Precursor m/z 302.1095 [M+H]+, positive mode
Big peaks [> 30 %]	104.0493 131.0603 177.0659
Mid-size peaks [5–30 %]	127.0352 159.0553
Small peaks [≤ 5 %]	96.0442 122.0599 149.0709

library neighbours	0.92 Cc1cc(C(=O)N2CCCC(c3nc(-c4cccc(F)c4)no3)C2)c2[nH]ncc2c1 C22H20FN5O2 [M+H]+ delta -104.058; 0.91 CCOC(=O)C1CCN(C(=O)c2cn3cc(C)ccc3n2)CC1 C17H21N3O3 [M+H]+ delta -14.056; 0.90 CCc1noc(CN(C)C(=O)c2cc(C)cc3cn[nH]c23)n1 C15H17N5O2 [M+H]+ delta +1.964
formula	C16H13F2N3O
precursor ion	C16H14F2N3O+
name	N-[(3,5-DIFLUOROPHENYL)METHYL]-8-METHYLIMIDAZO[1,2-A]PYRIDINE-2-CARBOXAMIDE
smiles	Cc1cccn2cc(C(=O)NCc3cc(F)cc(F)c3)nc12
instrument	Orbitrap ID-X
collision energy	NCE 60
